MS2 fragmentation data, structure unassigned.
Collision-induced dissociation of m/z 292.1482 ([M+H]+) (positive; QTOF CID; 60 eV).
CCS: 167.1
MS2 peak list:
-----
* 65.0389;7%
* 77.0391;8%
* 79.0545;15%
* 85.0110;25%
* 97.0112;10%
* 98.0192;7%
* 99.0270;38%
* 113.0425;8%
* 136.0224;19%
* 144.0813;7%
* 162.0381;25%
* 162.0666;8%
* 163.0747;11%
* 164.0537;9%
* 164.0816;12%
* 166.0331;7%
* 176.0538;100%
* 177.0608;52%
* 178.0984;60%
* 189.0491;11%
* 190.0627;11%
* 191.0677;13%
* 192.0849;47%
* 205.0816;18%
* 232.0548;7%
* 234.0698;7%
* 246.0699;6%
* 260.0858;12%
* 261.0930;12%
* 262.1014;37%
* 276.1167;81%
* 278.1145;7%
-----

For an [M+H]+ ion, the uncharged species has mass 292.1482 - 1.0073 = 291.1409 Da.
Note: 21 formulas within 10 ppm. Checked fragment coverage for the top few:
C15H21N3OS +1.3 ppm, 96%
C13H26NO2PS -4.3 ppm, 51%
C14H26ClNOS -4.9 ppm, 49%
C12H19F2N3O3 +5.1 ppm, 66%
C8H18FN9S +6.6 ppm, 93%
C15H21N3OS and C8H18FN9S explain the fragments about equally well. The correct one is C15H21N3OS (+1.3 ppm, RDBE 7).
Fragment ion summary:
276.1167 C14H18N3OS+, loss of CH4
262.1014 C13H16N3OS+, loss of C2H6
261.0930 C13H15N3OS+, loss of C2H7
234.0698 C11H12N3OS+, loss of C4H10
Fragment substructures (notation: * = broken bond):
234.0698 *c1csc(-c2c(CC)c(CC)n[nH]c2=O)n1
Candidate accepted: CCc1n[nH]c(=O)c(-c2nc(C(C)(C)C)cs2)c1CC, C15H21N3OS.
